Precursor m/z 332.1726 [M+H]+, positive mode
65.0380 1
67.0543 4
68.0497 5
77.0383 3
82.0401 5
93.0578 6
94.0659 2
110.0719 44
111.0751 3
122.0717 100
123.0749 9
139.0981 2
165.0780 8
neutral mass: 331.1644
candidate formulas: C16H21N5O3 (+2.7 ppm), C12H26FNO8 (+3.3 ppm), C11H27FN3O5P (-5.8 ppm), C11H21F4N5O2 (+6.6 ppm), C21H21N3O (-9.5 ppm); 35 CHNOPSFCl formulas within 10 ppm
formula: C16H21N5O3
rdbe: 9
smiles: OC(CNC(=O)NCc1nnc2n1CCC2)COc1ccccc1
instrument: Bruker timsTOF Pro 2
collision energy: 60 eV
ccs: 174.3
